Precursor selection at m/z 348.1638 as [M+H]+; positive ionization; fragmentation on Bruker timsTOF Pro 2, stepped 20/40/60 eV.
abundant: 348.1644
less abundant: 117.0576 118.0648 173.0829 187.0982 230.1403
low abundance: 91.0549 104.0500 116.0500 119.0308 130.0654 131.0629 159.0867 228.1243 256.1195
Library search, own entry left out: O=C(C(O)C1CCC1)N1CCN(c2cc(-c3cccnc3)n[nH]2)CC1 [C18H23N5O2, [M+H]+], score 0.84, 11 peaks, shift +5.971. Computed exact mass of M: 347.1558. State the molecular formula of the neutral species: C17H19F2N5O. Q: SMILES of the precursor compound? O=C(C1CC1C(F)F)N1CCN(c2cc(-c3cccnc3)n[nH]2)CC1. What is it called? 1-[(1S,2S)-2-(difluoromethyl)cyclopropanecarbonyl]-4-[3-(pyridin-3-yl)-1H-pyrazol-5-yl]piperazine.
